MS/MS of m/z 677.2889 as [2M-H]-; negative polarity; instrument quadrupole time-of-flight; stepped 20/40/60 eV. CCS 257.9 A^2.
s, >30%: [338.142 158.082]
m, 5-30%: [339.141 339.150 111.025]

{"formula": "C17H22FNO5", "precursor_ion": "C34H43F2N2O10-", "fragments": "158.082 C7H12NO3-; 111.025 C6H4FO-", "smiles": "O=C(O)CN(C(=O)CCCOc1ccccc1F)C1CCOCC1"}
